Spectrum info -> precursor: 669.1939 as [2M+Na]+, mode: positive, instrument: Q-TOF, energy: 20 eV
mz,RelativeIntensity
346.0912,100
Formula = C16H13N5O3
